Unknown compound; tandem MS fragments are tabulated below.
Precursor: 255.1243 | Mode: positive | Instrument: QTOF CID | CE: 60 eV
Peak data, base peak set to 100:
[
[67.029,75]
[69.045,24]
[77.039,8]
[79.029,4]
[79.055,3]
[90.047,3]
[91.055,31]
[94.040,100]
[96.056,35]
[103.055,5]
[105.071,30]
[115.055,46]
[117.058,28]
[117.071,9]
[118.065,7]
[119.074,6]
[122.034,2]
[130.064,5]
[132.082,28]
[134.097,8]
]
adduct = [M+H]+
neutral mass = 254.1168
precursor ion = C14H15N4O+
fragments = 115.055 C9H7+; 105.071 C8H9+; 96.056 C4H6N3+; 94.040 C4H4N3+; 91.055 C7H7+
diagnostic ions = 91.055 = benzyl/tropylium, 77.039 = phenyl
formula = C14H14N4O
rdbe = 10
groups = amide, aniline nitrogen, benzene ring
smiles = Nc1nccnc1C(=O)N1CCc2ccccc2C1
